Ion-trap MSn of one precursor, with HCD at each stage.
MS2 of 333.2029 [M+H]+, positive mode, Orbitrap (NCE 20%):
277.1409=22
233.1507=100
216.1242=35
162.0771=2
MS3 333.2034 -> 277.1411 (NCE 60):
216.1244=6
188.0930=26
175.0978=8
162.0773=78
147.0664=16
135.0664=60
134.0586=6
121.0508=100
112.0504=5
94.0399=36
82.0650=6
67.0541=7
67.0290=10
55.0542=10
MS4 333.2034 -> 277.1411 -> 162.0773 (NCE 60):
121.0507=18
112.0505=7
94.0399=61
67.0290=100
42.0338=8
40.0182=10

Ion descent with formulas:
C16H25N6O2+ -(C4H8)-> C12H17N6O2+ -(C5H9NO2)-> C7H8N5+
Formula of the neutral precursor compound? C16H24N6O2. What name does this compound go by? tert-butyl n-(1-{3-methyl-[1,2,4]triazolo[4,3-a]pyrazin-8-yl}piperidin-4-yl)carbamate. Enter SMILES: c1(N2CCC(NC(=O)OC(C)(C)C)CC2)nccn2c(C)nnc12.
